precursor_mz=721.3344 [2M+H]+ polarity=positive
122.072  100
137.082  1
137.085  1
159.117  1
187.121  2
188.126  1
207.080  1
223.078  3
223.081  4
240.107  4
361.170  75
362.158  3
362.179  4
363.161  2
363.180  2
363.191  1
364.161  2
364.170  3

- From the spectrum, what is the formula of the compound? C18H24N4O2S
- Exercise: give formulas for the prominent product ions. 223.078 C12H15O2S+; 122.072 C6H8N3+
- Identify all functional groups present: sulfonamide, benzene ring
- SMILES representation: O=S(=O)(NC1CCCn2ncnc21)c1ccc(C2CCCCC2)cc1
- Instrument: Bruker timsTOF Pro 2
- Energy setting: 60 eV
